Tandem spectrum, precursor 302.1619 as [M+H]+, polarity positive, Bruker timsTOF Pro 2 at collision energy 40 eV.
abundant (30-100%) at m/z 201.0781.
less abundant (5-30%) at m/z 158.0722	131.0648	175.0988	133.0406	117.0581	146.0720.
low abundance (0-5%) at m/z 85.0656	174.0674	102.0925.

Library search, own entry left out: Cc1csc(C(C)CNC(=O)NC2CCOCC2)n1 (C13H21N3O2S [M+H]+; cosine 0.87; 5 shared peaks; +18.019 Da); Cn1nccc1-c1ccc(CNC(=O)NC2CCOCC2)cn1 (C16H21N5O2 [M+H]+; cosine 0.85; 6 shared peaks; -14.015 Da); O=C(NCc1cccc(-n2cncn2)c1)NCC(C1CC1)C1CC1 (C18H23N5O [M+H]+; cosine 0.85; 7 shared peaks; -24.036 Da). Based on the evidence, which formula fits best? C15H19N5O2. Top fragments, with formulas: 201.0781 C10H9N4O+, 175.0988 C9H11N4+, 158.0722 C9H8N3+, 146.0720 C8H8N3+, 133.0406 C7H5N2O+. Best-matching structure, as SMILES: O=C(NCc1ccnc(-n2cccn2)c1)NCC1CCOC1.
